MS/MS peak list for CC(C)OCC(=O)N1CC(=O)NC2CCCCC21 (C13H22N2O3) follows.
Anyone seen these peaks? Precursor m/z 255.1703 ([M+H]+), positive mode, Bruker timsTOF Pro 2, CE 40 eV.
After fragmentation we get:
79.0546/9% C6H7+
81.0700/37% C6H9+
96.0815/12% C6H10N+
98.0968/100% C6H12N+
110.0968/66% C7H12N+
127.1228/11% C7H15N2+
138.0915/16% C8H12NO+
155.1178/31% C8H15N2O+
156.1027/9% C8H14NO2+
167.1187/13% C9H15N2O+
185.1286/21% C9H17N2O2+
213.1239/9% C10H17N2O3+
CCS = 163.0
